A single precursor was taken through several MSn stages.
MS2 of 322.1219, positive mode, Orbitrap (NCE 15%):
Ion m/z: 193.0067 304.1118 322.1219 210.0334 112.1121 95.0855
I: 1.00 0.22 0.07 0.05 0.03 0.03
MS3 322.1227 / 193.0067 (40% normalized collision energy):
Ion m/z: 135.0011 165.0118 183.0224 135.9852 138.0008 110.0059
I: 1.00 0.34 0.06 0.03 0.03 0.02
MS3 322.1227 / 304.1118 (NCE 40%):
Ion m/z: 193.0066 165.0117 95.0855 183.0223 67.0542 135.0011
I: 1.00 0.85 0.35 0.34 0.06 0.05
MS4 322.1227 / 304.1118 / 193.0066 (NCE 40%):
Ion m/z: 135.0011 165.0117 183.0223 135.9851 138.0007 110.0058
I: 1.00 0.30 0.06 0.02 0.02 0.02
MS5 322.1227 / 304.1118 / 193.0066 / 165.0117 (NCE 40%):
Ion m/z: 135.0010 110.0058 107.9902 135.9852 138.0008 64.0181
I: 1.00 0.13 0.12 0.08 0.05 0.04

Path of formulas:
C15H20N3O3S+, minus C7H15NO gives C8H5N2O2S+
C15H20N3O3S+, minus H2O gives C15H18N3O2S+, minus C7H13N gives C8H5N2O2S+, minus CO gives C7H5N2OS+
Q: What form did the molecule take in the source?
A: [M+H]+
Q: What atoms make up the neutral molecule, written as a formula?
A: C15H19N3O3S
Q: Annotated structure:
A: O=C(Cn1cnc2sccc2c1=O)NCC1(O)CCCCC1
